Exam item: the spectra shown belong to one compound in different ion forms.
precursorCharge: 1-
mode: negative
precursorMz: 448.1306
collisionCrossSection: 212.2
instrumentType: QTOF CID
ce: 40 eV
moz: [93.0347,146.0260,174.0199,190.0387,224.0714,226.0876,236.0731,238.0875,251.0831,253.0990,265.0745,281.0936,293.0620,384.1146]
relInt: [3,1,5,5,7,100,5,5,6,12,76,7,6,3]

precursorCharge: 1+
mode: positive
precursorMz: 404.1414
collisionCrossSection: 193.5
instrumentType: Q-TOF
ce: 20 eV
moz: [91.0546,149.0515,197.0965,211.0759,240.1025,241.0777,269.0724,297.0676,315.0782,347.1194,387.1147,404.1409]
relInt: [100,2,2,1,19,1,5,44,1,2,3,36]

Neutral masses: 403.1324 from 448.1306 as [M+HCOO]-; 403.1341 from 404.1414 as [M+H]+.
- Formula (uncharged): C23H18FN3O3
- Fragment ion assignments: from the [M+H]+ precursor, 297.0676 C16H10FN2O3+, 269.0724 C15H10FN2O2+, 240.1025 C15H14NO2+, 91.0546 C7H7+
- SMILES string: O=C(NCc1ccccc1)c1cccc(OCc2nc(-c3ccc(F)cc3)no2)c1
